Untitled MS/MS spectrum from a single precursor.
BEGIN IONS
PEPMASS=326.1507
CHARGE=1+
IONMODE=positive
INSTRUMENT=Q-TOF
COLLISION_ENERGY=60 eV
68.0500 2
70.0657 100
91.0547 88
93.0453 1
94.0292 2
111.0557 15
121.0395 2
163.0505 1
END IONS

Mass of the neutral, [M+H]+ basis: 326.1507 - 1.0073 = 325.1434 Da
Of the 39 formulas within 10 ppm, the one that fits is C18H19N3O3 (+2.4 ppm, RDBE 11).
Fragment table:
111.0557 C5H7N2O+, loss of C13H13NO2
91.0547 C7H7+, loss of C11H13N3O3; benzyl/tropylium
70.0657 C4H8N+, loss of C14H12N2O3; pyrrolinium (proline/pyrrolidine immonium)
Which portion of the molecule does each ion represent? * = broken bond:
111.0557 *Nc1ncccc1O
91.0547 *Cc1ccccc1
70.0657 *C1CCCN1*
The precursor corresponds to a C18H19N3O3 species with structure O=C(Nc1ncccc1O)C1CCCN1C(=O)Cc1ccccc1.
